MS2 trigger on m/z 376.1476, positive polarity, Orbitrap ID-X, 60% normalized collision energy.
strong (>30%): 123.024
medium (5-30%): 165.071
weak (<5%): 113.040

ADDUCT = [M+H]+
NEUTRAL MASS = 375.1401
FORMULA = C21H23ClFNO2
PRECURSOR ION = C21H24ClFNO2+
FRAGMENTS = 165.071 C10H10FO+; 123.024 C7H4FO+
CLASS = Carbonyl compounds
SMILES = O=C(CCCN1CCC(O)(c2ccc(Cl)cc2)CC1)c1ccc(F)cc1
NAME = haloperidol
